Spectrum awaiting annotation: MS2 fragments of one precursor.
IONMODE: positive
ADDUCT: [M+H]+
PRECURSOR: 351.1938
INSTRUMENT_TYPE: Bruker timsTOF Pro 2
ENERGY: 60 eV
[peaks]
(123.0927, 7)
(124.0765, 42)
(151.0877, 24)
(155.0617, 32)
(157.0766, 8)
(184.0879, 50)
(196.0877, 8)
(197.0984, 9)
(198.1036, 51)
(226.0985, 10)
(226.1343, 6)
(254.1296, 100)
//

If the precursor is [M+H]+, then M = 351.1938 - 1.0073 = 350.1865 Da.
There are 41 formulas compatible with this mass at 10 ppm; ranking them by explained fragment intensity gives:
C19H22N6O +2.9 ppm, 98%
C11H26N8O3S +4.8 ppm, 88%
C16H31O6P +2.0 ppm, 65%
C16H23FN6O2 -0.4 ppm, 64%
C17H27N4O2P -1.8 ppm, 64%
Chosen: C19H22N6O. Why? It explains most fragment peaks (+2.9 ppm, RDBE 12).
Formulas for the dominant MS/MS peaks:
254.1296 C15H16N3O+, loss of C4H7N3
226.1343 C14H16N3+, loss of C5H7N3O
226.0985 C13H12N3O+, loss of C6H11N3
198.1036 C12H12N3+, loss of C7H11N3O
196.0877 C12H10N3+, loss of C7H13N3O
184.0879 C11H10N3+, loss of C8H13N3O
157.0766 C10H9N2+, loss of C9H14N4O
155.0617 C10H7N2+, loss of C9H16N4O
151.0877 C8H11N2O+, loss of C11H12N4
Rough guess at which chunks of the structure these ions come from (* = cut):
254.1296 *C1(O)CCCN(c2ccnc(-c3ccccc3)n2)C1
226.1343 *CCCN(C*)c1ccnc(-c2ccccc2)n1
157.0766 *c1ccnc(-c2ccccc2)n1
155.0617 *c1ccnc(-c2ccccc2)n1
Formula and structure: C19H22N6O; Cn1cnnc1CC1(O)CCCN(c2ccnc(-c3ccccc3)n2)C1
